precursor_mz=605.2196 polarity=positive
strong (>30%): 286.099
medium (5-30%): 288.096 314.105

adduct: [2M+Na]+
neutral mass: 291.1154
formula: C13H17N5OS
precursor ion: C26H34N10NaO2S2+
groups: amide, thiophene
smiles: O=C(Cn1nnc(-c2cccs2)n1)N1CCCCCC1
instrument: Bruker timsTOF Pro 2
collision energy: 40 eV
ccs: 238.7
